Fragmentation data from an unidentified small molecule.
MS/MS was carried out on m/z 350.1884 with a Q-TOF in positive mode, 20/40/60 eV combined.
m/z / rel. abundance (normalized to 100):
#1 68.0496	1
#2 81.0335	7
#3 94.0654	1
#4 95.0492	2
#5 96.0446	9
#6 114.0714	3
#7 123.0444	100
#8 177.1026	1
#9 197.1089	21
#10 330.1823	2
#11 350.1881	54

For [M+H]+ the neutral molecule weighs 350.1884 - 1.0073 = 349.1811.
With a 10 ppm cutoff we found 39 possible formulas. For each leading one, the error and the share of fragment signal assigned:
C18H24FN3O3 +2.7 ppm, 100%
C11H21F2N9O2 +7.1 ppm, 100%
C13H22F3N7O -7.6 ppm, 100%
C15H26ClF2N5 -9.6 ppm, 100%
C16H23F4N3O +9.7 ppm, 100%
Fragment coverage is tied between C18H24FN3O3 and C11H21F2N9O2; the assignment is C18H24FN3O3 (+2.7 ppm, RDBE 8).
Breaking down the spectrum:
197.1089 C10H14FN2O+, loss of C8H11NO2
123.0444 C7H7O2+, loss of C11H18FN3O
96.0446 C5H6NO+, loss of C13H19FN2O2
81.0335 C5H5O+, loss of C13H20FN3O2
Parts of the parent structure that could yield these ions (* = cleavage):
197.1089 *CC1CC(F)CN1Cc1cc(C)no1
123.0444 *C(=O)c1cc(C)oc1C
96.0446 *Cc1cc(C)no1
With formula C18H24FN3O3, the structure that explains the spectrum is Cc1cc(CN2CC(F)CC2CN(C)C(=O)c2cc(C)oc2C)on1.
